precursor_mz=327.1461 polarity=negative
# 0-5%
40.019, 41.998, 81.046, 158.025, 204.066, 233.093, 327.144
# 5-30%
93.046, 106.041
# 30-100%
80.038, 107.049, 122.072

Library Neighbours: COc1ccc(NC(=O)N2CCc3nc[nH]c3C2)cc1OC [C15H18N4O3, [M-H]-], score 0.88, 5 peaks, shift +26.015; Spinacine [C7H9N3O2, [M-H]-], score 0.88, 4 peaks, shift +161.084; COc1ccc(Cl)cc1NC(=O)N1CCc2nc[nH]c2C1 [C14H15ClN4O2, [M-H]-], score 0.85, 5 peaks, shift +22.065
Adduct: [M-H]-
Candidate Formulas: C13H25FO8 (+0.1 ppm), C17H20N4O3 (-0.5 ppm), C16H28Cl2F2 (-0.7 ppm), C11H21N8O2P (+2.6 ppm), C14H26F2O4S (+4.2 ppm); 23 CHNOPSFCl formulas within 5 ppm
Formula: C17H20N4O3
Groups: ester; urea; benzene ring; imidazole
Smiles: CCOC(=O)Cc1ccc(NC(=O)N2CCc3nc[nH]c3C2)cc1
Name: ETHYL 2-[4-({1H,4H,5H,6H,7H-IMIDAZO[4,5-C]PYRIDINE-5-CARBONYL}AMINO)PHENYL]ACETATE
Instrument: Orbitrap ID-X, MSn scans merged into one pseudo-MS2
Collision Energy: merged NCE 20/30/40/60
